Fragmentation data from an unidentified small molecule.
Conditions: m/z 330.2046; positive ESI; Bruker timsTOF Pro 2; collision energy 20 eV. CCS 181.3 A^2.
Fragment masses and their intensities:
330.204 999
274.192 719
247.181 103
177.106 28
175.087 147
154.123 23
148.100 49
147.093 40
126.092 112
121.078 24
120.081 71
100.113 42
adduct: [M+H]+
fragments: 148.100 C9H12N2+; 126.092 C7H12NO+; 120.081 C8H10N+
formula: C16H23N7O
groups: amide, aniline nitrogen, piperidine
smiles: O=C(C1CCCN(c2ccc3nnnn3n2)C1)N1CCCCCC1
